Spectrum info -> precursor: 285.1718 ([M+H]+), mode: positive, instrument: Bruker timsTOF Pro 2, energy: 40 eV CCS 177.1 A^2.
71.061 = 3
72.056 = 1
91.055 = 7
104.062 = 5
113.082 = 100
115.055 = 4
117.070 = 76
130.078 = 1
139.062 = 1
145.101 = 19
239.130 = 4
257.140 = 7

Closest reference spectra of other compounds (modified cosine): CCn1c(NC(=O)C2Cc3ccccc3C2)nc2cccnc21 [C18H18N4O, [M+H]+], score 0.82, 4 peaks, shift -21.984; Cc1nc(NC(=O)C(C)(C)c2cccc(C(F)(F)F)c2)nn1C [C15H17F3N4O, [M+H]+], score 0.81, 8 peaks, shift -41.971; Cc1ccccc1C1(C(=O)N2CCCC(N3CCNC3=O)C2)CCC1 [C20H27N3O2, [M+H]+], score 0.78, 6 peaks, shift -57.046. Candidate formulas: C16H20N4O (+2.9 ppm), C14H25N2O2P (-3.0 ppm), C11H26FN2O3P (-7.0 ppm), C12H26ClFN2O2 (-7.6 ppm); 16 CHNOPSFCl formulas within 10 ppm. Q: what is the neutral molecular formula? C16H20N4O. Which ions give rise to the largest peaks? 257.140 C14H17N4O+, 145.101 C11H13+, 117.070 C9H9+, 113.082 C4H9N4+, 91.055 C7H7+. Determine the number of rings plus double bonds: 9. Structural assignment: O=C(Cc1ccc(C2CCC2)cc1)Nc1nc(C)n(C)n1.
